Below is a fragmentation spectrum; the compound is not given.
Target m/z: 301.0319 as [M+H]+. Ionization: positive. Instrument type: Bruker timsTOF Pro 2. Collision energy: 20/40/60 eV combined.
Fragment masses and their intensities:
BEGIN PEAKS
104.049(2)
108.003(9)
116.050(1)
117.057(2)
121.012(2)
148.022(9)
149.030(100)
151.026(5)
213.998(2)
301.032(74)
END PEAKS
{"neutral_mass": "300.0238", "precursor_ion": "C11H13N2O4S2+", "fragments": "149.030 C8H7NS+; 148.022 C8H6NS+", "formula": "C11H12N2O4S2", "smiles": "Cc1nc2ccc(S(=O)(=O)N(C)CC(=O)O)cc2s1"}
